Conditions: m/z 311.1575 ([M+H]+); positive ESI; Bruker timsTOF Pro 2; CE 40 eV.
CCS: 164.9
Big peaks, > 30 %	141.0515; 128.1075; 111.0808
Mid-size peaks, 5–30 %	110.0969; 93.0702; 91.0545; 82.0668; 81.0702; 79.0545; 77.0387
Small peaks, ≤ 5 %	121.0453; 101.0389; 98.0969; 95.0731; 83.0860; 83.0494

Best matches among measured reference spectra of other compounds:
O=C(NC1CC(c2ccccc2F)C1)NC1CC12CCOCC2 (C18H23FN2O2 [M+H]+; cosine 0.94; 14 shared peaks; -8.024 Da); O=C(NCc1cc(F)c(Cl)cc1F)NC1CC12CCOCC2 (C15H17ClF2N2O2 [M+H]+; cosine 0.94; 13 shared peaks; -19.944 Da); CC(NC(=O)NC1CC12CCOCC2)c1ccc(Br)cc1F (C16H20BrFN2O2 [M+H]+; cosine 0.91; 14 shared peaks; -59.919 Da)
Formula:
C16H20F2N2O2
Peak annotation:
141.0515 C8H7F2+; 128.1075 C7H14NO+; 111.0808 C7H11O+; 110.0969 C7H12N+; 81.0702 C6H9+
Groups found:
urea, benzene ring, aryl fluoride
Proposed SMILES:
O=C(NCCc1cccc(F)c1F)NC1CC12CCOCC2
